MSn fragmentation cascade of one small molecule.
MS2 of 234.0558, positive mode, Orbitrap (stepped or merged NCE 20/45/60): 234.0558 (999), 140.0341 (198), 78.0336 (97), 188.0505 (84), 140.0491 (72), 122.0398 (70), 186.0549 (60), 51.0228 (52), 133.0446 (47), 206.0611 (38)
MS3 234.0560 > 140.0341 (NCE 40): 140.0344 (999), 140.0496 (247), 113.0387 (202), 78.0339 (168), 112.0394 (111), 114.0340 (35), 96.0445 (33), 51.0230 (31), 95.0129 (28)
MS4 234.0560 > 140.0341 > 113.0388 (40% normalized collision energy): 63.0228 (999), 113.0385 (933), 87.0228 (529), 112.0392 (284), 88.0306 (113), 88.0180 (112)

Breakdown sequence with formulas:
C12H9FNO3+ -(C6H3F)-> C6H6NO3+
Which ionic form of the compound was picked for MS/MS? [M+H]+
What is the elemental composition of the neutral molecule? C12H8FNO3
Which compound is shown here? 1-(2-fluorophenyl)-6-oxo-1,6-dihydropyridine-3-carboxylic acid
Connectivity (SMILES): O=C(O)c1ccc(=O)n(-c2ccccc2F)c1
